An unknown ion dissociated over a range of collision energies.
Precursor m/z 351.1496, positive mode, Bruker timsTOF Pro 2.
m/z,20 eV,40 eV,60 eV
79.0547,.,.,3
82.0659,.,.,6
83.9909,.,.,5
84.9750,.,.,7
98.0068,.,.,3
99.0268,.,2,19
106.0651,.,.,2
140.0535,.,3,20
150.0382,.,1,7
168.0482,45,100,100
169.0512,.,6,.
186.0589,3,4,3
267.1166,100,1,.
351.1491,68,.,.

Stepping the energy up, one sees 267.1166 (C13H19N2O2S+) lose its lead to 168.0482 (C8H10NOS+).
Q: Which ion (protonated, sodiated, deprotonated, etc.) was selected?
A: [M+H]+
Q: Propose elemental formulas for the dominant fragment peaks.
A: 267.1166 C13H19N2O2S+, 168.0482 C8H10NOS+, 140.0535 C7H10NS+
Q: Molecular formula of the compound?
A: C16H22N4O3S
Q: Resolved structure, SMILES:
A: COC1CC(c2nc(C)no2)N(C(=O)c2csc(CC(C)C)n2)C1
